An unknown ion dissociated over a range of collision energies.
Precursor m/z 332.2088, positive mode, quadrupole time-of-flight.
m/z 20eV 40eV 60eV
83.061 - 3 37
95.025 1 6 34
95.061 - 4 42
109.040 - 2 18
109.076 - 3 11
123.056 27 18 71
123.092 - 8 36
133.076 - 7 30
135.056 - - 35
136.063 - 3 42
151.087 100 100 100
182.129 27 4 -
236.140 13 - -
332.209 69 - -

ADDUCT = [M+H]+
FRAGMENTS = 236.140 C12H18N3O2+, 182.129 C9H16N3O+, 151.087 C8H11N2O+, 135.056 C7H7N2O+, 133.076 C8H9N2+, 123.092 C7H11N2+, 123.056 C6H7N2O+, 109.076 C6H9N2+
FORMULA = C17H25N5O2
SMILES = C(C)n1cc(C2CN(C(=O)c3c(C)n[nH]c3C(C)C)CCO2)cn1
